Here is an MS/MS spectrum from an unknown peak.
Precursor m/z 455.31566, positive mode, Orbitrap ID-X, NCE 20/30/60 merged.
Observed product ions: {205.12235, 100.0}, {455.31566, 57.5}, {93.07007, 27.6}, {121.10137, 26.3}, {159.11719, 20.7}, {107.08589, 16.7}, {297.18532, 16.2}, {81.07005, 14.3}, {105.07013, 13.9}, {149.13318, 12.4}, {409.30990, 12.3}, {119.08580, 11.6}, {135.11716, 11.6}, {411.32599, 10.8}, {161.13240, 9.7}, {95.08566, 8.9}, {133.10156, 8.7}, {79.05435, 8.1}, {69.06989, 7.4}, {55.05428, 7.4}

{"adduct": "[M+H]+", "fragments": "205.12235 C13H17O2+, 121.10137 C9H13+, 93.07007 C7H9+", "formula": "C29H42O4", "groups": "carboxylic acid; ketone; steroid-type tetracycle", "smiles": "C=C(CCC(C)C1CCC2C3=C(C(=O)CC21C)C1(C)CCC(=O)C(C)C1CC3)C(C)C(=O)O", "name": "Antcin A", "reported_from": "Taiwanofungus camphoratus"}
